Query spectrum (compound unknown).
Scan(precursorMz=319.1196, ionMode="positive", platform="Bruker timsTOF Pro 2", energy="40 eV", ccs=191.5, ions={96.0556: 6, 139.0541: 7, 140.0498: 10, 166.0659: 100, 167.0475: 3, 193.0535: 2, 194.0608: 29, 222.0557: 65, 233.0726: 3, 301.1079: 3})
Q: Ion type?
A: [M+H]+
Q: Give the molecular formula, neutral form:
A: C18H14N4O2
Q: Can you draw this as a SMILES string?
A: Cn1cc(NC(=O)c2cccc(Oc3ccc(C#N)cc3)c2)cn1
